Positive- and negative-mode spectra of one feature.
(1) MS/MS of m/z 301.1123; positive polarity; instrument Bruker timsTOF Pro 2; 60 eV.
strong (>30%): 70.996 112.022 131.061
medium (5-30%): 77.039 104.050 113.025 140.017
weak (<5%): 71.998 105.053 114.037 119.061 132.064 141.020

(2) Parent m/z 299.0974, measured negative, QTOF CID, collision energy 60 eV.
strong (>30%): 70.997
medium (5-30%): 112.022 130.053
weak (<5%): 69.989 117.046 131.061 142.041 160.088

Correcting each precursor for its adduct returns 300.1050 from 301.1123 as [M+H]+, 300.1047 from 299.0974 as [M-H]-.
formula: C15H16N4OS
fragments: from the [M-H]- precursor, 142.041 C8H4N3-; 130.053 C8H6N2-; 117.046 C7H5N2-; 112.022 C5H6NS-
name: N-[(1H-1,3-benzodiazol-2-yl)methyl]-N,2,4-trimethyl-1,3-thiazole-5-carboxamide
smiles: Cc1nc(C)c(C(=O)N(C)Cc2nc3ccccc3[nH]2)s1
